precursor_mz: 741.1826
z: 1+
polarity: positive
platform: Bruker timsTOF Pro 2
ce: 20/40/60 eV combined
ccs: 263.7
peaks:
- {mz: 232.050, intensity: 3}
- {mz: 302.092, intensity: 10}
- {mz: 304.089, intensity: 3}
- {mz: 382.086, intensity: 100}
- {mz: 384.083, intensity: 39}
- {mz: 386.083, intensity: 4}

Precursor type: [2M+Na]+. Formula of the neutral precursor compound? C16H22ClNO4S. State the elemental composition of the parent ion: C32H44Cl2N2NaO8S2+. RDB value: 6. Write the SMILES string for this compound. CC(C)(C(=O)N1CCC(Oc2ccccc2Cl)CC1)S(C)(=O)=O.
